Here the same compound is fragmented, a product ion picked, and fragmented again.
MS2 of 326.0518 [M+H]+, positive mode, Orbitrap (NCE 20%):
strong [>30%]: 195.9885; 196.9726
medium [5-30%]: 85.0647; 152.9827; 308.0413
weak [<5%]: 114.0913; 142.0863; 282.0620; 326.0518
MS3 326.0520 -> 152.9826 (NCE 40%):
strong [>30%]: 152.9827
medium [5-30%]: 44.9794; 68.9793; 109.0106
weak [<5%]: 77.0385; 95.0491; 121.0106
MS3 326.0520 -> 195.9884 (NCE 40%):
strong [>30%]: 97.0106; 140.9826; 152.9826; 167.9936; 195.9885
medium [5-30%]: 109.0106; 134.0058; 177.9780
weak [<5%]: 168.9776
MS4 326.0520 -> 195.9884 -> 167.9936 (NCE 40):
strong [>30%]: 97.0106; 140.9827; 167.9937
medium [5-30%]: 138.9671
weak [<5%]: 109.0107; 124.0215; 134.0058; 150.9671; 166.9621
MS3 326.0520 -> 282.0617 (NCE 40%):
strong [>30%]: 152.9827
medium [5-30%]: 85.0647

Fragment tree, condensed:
C14H16NO4S2+ -(C7H11NO4)-> C7H5S2+
C14H16NO4S2+ -(C6H10O3)-> C8H6NOS2+ -(CO)-> C7H6NS2+
C14H16NO4S2+ -(CO2)-> C13H16NO2S2+
What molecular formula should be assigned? C14H15NO4S2. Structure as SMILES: O=C(O)c1sc2ccsc2c1CNC(=O)C1CCCCO1.
